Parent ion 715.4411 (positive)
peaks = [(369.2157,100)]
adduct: [2M+Na]+
neutral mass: 346.2256
formula: C20H30N2O3
fragments: 369.2157 C20H30N2NaO3+
instrument: Bruker timsTOF Pro 2
collision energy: 40 eV
ccs: 269.1
